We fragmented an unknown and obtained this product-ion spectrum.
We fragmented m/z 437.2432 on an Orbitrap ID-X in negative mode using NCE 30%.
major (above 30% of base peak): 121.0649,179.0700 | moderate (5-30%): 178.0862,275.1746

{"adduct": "[M-H]-", "neutral_mass": "438.2519", "precursor_ion": "C26H33N2O4-", "fragments": "275.1746 C16H23N2O2-; 178.0862 C10H12NO2-; 121.0649 C8H9O-", "formula": "C26H34N2O4", "rdbe": "11", "groups": "amide; benzene ring", "smiles": "Cc1ccc(C)c(OCC(=O)NC2CCCCC2NC(=O)COc2cc(C)ccc2C)c1"}
